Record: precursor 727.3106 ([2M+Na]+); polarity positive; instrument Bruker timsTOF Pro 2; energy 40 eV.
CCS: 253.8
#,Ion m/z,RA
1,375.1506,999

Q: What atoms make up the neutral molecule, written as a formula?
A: C18H22F2N2O3
